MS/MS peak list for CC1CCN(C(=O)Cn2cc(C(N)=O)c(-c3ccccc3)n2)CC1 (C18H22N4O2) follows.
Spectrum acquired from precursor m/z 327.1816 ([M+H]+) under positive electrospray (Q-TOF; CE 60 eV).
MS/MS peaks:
{"msms": [[128.0507, 999, "C9H6N+"], [144.0451, 994], [183.0562, 944, "C11H7N2O+"], [112.1134, 687, "C7H14N+"], [77.0405, 668, "C6H5+"], [157.0762, 646, "C10H9N2+"], [130.0657, 626], [145.0765, 452, "C9H9N2+"]]}
